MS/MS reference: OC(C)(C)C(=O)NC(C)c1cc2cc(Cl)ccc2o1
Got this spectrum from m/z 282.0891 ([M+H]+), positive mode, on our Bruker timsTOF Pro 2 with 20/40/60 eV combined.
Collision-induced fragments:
strong (>30%): 115.0545 [C9H7+] 116.0619 [C9H8+] 144.0570 179.0265 [C10H8ClO+]
medium (5-30%): 151.0314 [C9H8Cl+]
